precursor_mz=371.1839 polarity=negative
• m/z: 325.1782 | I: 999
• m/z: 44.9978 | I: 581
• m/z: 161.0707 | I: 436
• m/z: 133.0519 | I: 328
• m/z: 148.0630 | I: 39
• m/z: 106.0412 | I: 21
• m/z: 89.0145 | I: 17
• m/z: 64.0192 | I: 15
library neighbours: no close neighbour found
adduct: [M+HCOO]-
formula: C17H22N6O
precursor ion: C18H23N6O3-
smiles: Cc1nnc2ccc(NCC(c3ccco3)N3CCCCC3)nn12
instrument: Orbitrap ID-X, MSn scans merged into one pseudo-MS2
collision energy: stepped or merged NCE 15/20/40/60
